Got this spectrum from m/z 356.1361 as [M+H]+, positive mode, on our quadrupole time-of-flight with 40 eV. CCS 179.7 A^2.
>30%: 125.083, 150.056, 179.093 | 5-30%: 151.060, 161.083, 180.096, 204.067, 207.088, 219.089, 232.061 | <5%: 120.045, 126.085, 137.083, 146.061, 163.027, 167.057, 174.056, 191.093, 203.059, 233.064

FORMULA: C17H17N5O4
SMILES: O=C(Nc1nncn1C1CC1)C1CC(=O)N(c2ccc3c(c2)OCO3)C1
NAME: 1-(1,3-dioxaindan-5-yl)-N-(4-cyclopropyl-4H-1,2,4-triazol-3-yl)-5-oxopyrrolidine-3-carboxamide
